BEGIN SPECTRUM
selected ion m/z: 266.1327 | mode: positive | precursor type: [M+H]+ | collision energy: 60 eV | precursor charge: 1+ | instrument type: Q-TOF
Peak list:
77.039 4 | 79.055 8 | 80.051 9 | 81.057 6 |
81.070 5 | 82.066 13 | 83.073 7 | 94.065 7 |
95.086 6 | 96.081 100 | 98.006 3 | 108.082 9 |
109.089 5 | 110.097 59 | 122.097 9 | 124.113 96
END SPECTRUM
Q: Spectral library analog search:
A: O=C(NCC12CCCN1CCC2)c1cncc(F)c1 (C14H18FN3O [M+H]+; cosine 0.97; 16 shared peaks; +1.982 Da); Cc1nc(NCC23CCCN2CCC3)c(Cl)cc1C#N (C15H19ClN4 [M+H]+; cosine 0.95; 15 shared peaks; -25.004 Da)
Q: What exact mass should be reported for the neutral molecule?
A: 265.1249
Q: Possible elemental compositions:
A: C13H19N3OS (+2.0 ppm), C11H21FNO3P (+4.2 ppm), C18H16FN (-4.7 ppm), C12H24ClNOS (-4.9 ppm), C10H17F2N3O3 (+6.1 ppm); 15 CHNOPSFCl formulas within 10 ppm
Q: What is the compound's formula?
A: C13H19N3OS
Q: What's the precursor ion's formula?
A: C13H20N3OS+
Q: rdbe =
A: 6
Q: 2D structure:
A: s1nc(C(=O)NCC23CCCN2CCC3)cc1C
